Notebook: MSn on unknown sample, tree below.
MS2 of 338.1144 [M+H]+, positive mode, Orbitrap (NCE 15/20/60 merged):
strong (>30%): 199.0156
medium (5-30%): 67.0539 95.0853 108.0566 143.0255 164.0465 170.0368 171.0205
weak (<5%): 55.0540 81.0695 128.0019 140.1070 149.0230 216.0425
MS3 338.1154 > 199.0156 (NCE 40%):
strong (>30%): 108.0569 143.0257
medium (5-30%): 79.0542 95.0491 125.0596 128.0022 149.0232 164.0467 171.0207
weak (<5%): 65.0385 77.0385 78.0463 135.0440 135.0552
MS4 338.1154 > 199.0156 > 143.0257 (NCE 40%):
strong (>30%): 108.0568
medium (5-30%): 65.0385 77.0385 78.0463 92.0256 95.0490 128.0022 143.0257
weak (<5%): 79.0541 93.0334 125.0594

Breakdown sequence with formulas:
C17H21ClNO4+ -(C8H13NO)-> C9H8ClO3+ -(C2O2)-> C7H8ClO+
Which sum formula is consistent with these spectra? C17H20ClNO4
SMILES: C(=O)(O)C(NC(=O)CC1=CCCCC1)c1ccc(OC)c(Cl)c1
